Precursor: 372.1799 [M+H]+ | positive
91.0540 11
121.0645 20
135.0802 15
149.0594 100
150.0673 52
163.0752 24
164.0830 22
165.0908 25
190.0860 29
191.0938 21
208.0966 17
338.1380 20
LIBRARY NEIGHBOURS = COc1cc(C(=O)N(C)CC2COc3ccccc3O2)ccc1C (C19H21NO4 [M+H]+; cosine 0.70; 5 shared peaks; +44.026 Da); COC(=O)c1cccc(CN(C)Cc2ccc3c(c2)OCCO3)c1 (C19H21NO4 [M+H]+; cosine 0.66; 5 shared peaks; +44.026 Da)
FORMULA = C21H25NO5
PRECURSOR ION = C21H26NO5+
CLASS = Alkaloids and derivatives > Protoberberine alkaloids and derivatives
NAME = Corynoxidine
SMILES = COc1cc2c(cc1OC)C1Cc3ccc(OC)c(OC)c3C[N+]1([O-])CC2
REPORTED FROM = Stephania rotunda, Stephania glabra and 4 more
INSTRUMENT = Orbitrap ID-X
COLLISION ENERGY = 60% (normalized)
